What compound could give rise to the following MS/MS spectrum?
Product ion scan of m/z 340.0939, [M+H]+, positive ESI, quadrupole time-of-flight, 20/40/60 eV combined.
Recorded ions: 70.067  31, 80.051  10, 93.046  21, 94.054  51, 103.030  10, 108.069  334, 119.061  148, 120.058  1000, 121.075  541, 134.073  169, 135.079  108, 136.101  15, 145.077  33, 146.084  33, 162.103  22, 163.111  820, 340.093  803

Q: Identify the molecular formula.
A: C15H15F2N3O2S
Q: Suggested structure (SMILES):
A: O=S(=O)(Nc1cccnc1N1CCCC1)c1ccc(F)cc1F
